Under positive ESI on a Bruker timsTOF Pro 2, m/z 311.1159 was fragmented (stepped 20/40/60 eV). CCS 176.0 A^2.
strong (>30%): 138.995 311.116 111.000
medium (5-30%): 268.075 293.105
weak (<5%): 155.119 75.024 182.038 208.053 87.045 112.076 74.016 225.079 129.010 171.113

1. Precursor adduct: [M+H]+
2. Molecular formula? C15H19ClN2O3
3. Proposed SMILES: O=C(O)CCCN1CCN(C(=O)c2ccc(Cl)cc2)CC1
